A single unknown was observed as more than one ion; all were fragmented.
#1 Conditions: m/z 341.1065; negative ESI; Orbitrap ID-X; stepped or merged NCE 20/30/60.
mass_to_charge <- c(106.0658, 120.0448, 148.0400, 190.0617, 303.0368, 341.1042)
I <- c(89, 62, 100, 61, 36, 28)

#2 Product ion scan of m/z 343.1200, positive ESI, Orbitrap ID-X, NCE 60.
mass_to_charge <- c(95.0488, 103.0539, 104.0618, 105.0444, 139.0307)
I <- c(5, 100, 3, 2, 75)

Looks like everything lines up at 342.1138 from 341.1065 as [M-H]-, 342.1127 from 343.1200 as [M+H]+ neutral.
formula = C19H19ClN2O2
fragments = from the [M+H]+ precursor, 139.0307 C8H8Cl+, 104.0618 C8H8+, 103.0539 C8H7+
smiles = Cc1ccc(N2C(=O)CC(NCCc3ccc(Cl)cc3)C2=O)cc1
